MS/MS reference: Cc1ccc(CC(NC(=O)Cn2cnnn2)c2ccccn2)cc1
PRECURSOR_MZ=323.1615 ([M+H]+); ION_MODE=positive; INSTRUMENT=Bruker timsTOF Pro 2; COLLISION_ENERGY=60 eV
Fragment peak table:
LARGE, 30-100%: 180.0816	181.0887
MEDIUM, 5-30%: 78.0342	91.0546	92.0496	115.0543	117.0574	119.0608	167.0738	193.0893	194.0969	196.1128
CCS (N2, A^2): 171.5
